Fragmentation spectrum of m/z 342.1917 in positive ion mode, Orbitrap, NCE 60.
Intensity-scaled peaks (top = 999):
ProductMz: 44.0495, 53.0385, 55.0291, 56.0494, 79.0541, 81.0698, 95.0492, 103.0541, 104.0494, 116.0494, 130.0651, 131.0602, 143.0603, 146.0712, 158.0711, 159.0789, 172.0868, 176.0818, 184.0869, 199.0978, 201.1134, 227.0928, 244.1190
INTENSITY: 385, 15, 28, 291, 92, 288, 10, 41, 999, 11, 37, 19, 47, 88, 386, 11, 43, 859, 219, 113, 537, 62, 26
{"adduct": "[M+H]+", "formula": "C18H23N5O2", "precursor_ion": "C18H24N5O2+", "groups": "alcohol; urea; benzene ring", "smiles": "O=C(NC1CCC(O)CC1)N1CCn2c(nnc2-c2ccccc2)C1"}
